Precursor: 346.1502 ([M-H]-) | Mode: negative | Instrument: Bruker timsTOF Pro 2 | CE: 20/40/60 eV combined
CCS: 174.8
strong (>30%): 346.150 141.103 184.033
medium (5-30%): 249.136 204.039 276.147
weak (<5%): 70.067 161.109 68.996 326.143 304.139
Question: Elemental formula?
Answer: C14H20F3N5O2
Question: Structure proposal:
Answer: CC(=O)N1CCCN(C(=O)NC(c2cnn(C)c2)C(F)(F)F)CC1
